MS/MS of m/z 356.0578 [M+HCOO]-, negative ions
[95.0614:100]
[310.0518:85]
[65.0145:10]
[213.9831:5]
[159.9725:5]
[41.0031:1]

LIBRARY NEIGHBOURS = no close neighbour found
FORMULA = C14H15Cl2N3O
GROUPS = amide, benzene ring, pyrazole, aryl chloride
SMILES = Cc1cc(C)n(CCC(=O)Nc2cc(Cl)cc(Cl)c2)n1
NAME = N-(3,5-dichlorophenyl)-3-(3,5-dimethyl-1H-pyrazol-1-yl)propanamide
INSTRUMENT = Orbitrap ID-X, MSn scans merged into one pseudo-MS2
COLLISION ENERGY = merged NCE 15/20/40/60
